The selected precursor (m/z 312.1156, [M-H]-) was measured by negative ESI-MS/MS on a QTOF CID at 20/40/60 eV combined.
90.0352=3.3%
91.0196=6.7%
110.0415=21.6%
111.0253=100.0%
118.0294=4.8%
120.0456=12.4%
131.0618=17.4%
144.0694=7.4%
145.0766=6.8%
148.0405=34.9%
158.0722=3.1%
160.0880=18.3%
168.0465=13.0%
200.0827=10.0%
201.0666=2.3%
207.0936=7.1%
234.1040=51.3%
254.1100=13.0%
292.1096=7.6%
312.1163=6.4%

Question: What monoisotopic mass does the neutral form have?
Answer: 313.1227
Question: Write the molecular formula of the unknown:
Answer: C17H16FN3O2
Question: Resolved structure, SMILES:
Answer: Cc1ccc2[nH]c(CNC(=O)COc3ccccc3F)nc2c1
